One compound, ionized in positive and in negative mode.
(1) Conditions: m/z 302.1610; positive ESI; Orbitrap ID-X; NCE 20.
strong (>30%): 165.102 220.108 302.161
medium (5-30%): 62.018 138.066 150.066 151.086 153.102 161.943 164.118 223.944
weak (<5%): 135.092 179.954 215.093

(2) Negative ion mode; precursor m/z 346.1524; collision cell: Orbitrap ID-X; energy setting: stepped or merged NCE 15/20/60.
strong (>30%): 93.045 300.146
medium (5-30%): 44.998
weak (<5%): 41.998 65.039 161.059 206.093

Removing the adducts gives 301.1537 from 302.1610 as [M+H]+, 301.1542 from 346.1524 as [M+HCOO]-.
FORMULA: C15H19N5O2
FRAGMENTS: from the [M+HCOO]- precursor, 300.146 C15H18N5O2-; 206.093 C10H12N3O2-; 93.045 C5H5N2-
SMILES: Cc1nnccc1C(=O)NCC1(c2cnn(C)c2)CCCO1
